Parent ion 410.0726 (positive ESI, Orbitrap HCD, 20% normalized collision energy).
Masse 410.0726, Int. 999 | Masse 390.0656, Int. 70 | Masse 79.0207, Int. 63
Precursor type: [M+H]+
Formula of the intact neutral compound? C14H15F3N3O6P
Proposed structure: C(F)(F)(F)c1cc2[nH]c(=O)c(=O)n(CP(=O)(O)O)c2cc1N1CCOCC1
What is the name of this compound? Fanapanel
